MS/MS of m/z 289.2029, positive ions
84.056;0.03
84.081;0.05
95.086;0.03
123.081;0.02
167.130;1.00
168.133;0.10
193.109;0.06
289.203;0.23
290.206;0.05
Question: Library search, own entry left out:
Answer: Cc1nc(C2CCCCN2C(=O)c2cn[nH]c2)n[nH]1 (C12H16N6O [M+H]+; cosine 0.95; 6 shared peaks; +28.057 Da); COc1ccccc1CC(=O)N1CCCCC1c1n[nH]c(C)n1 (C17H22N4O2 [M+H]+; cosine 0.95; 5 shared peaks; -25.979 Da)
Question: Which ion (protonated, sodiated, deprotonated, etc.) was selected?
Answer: [M+H-H2O]+
Question: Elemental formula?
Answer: C16H26N4O2
Question: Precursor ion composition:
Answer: C16H25N4O+
Question: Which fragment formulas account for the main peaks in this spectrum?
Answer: 193.109 C9H13N4O+, 167.130 C8H15N4+, 84.081 C5H10N+
Question: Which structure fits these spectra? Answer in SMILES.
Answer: C(=O)(CC1(O)CCCCC1)N1CCCCC1c1n[nH]c(C)n1
Question: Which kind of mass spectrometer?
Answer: Bruker timsTOF Pro 2
Question: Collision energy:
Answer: 20 eV
Question: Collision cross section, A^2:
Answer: 171.1
